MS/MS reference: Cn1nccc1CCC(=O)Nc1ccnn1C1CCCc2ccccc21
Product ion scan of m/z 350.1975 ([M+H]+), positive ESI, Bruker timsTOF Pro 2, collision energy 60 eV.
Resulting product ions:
LARGE (>30%): m/z 91.055 [C7H7+] / 95.061 [C5H7N2+] / 131.086 [C10H11+]
MEDIUM (5-30%): m/z 84.056 [C3H6N3+] / 115.055 [C9H7+] / 116.063 [C9H8+] / 129.070 [C10H9+] / 137.072 [C7H9N2O+]
Ion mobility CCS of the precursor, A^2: 185.9
